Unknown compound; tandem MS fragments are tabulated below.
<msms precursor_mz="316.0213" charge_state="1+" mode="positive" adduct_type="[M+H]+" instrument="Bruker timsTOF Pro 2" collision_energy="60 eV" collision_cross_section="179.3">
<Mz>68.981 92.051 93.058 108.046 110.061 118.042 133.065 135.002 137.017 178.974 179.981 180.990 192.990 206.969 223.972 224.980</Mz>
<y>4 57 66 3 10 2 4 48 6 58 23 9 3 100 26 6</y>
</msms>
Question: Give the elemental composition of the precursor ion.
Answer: C14H10N3O2S2+
Question: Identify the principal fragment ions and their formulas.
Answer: 206.969 C8H3N2OS2+; 178.974 C7H3N2S2+; 93.058 C6H7N+
Question: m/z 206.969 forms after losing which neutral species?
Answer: C6H7NO
Question: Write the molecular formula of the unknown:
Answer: C14H9N3O2S2
Question: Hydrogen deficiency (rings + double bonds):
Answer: 12
Question: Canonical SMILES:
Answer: s1c(C(=O)OCc2cccnc2)cc2c1nc1sccn12
